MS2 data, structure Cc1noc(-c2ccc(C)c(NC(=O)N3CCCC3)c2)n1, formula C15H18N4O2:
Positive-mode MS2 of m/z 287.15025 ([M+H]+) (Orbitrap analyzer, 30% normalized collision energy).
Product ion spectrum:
55.05425 : 91 (C4H7+), 72.08073 : 999 (C4H10N+), 98.06004 : 378 (C5H8NO+), 160.03938 : 195, 216.07709 : 407 (C11H10N3O2+), 287.15079 : 51 (C15H19N4O2+)
